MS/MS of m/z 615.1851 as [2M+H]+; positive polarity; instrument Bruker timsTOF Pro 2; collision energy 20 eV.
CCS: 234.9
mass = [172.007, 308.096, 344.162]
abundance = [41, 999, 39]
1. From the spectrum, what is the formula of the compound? C15H17NO4S
2. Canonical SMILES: CCOc1ccc(C)cc1S(=O)(=O)Nc1cccc(O)c1
